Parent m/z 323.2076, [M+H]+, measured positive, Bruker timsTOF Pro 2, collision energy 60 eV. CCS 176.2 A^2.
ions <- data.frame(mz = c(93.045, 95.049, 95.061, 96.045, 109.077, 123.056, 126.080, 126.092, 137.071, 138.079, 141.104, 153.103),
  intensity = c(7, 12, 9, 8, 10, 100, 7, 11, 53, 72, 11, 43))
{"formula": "C16H26N4O3", "smiles": "CCc1nn(C)c(OC)c1CNC(=O)C(CC)N1CCCC1=O"}
